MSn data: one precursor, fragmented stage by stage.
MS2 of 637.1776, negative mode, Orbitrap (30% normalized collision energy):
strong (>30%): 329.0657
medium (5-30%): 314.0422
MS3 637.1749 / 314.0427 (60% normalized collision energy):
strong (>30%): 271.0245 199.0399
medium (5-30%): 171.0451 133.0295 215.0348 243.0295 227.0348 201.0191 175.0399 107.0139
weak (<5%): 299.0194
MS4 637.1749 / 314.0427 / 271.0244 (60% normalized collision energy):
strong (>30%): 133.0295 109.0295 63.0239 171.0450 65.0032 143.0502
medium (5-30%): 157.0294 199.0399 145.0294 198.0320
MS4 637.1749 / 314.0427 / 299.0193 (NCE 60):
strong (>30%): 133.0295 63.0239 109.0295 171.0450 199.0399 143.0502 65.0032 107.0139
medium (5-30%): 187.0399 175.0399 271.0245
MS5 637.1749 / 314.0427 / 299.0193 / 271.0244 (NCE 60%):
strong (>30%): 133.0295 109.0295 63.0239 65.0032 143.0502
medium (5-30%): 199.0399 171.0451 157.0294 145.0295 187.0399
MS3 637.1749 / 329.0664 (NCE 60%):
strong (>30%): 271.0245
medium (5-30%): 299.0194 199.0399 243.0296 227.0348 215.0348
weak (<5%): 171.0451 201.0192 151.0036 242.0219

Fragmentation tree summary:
C29H33O16-, minus C13H23O9 gives C16H10O7-, minus C2H3O gives C14H7O6-
C29H33O16-, minus C13H23O9 gives C16H10O7-, minus CH3 gives C15H7O7-, minus CO gives C14H7O6-
C29H33O16-, minus C12H20O9 gives C17H13O7-
{"adduct": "[M-H]-", "formula": "C29H34O16", "np_class": "Shikimates and Phenylpropanoids; Flavonoids", "smiles": "Oc1cc(-c2oc3cc(OC)cc(O)c3c(=O)c2OC2OC(COC3OC(C)C(O)C(O)C3O)C(O)C(O)C2O)ccc1OC", "name": "Ombuoside", "main_family": "Cucurbitaceae"}
